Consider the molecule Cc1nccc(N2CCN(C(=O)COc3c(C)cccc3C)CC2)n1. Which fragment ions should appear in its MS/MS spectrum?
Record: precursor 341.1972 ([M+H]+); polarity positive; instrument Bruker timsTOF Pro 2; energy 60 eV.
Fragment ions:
177.114	42	C9H13N4+
136.088	43	C7H10N3+
134.072	48	C7H8N3+
122.072	100	C6H8N3+
110.072	20	C5H8N3+
109.076	15	C6H9N2+
94.053	16	C5H6N2+
81.045	14	C4H5N2+
Ion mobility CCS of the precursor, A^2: 181.0
